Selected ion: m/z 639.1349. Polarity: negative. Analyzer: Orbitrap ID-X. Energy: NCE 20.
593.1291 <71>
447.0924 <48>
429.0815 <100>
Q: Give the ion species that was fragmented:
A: [M+HCOO]-
Q: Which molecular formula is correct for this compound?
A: C30H26O13
Q: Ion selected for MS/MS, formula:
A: C31H27O15-
Q: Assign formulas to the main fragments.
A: 593.1291 C30H25O13-; 447.0924 C21H19O11-; 429.0815 C21H17O10-
Q: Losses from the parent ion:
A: CH2O2 (formic acid from the adduct) to 593.1291
Q: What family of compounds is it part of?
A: Phenylpropanoids and polyketides > Flavonoids
Q: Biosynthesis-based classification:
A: Shikimates and Phenylpropanoids; Flavonoids; Flavones
Q: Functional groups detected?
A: ester, phenol, alcohol, benzene ring
Q: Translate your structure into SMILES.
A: O=C(C=Cc1ccc(O)cc1)OC1C(c2c(O)cc(O)c3c(=O)cc(-c4ccc(O)c(O)c4)oc23)OC(CO)C(O)C1O
Q: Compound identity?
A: Orientin-2''-O-p-trans-coumarate
Q: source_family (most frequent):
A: Fabaceae
